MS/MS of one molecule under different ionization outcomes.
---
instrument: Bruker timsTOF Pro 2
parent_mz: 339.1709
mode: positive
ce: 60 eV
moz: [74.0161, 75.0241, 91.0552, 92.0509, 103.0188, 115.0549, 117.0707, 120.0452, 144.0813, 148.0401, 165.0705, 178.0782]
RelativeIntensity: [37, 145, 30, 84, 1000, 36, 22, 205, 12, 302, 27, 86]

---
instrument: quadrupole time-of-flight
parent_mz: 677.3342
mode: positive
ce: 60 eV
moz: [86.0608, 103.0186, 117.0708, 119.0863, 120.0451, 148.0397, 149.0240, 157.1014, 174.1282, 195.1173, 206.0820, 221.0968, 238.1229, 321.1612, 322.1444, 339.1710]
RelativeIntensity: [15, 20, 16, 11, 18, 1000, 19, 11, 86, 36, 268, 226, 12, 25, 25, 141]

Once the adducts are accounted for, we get 338.1636 from 339.1709 as [M+H]+, 338.1635 from 677.3342 as [2M+H]+.
FORMULA: C20H22N2O3
FRAGMENTS: from the [M+H]+ precursor, 148.0401 C8H6NO2+, 120.0452 C7H6NO+, 103.0188 C7H3O+, 92.0509 C6H6N+, 75.0241 C6H3+
SMILES: Cc1ccccc1C1CN(C(=O)c2ccc(C(N)=O)cc2)C(C)CO1
